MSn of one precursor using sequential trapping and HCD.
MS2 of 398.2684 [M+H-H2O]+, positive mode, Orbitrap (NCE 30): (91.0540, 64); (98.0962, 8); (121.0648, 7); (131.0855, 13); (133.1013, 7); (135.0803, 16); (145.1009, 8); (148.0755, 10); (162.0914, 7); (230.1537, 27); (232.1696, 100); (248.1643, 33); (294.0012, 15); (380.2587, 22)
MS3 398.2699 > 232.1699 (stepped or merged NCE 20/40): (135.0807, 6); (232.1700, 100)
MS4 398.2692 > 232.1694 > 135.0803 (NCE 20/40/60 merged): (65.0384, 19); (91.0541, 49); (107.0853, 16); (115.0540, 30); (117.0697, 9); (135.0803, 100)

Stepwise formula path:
C25H36NO3+ -(C10H14O2)-> C15H22NO+ -(C6H11N)-> C9H11O+
Which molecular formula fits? C25H37NO4. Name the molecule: salmeterol. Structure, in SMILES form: OCc1cc(C(O)CNCCCCCCOCCCCc2ccccc2)ccc1O.
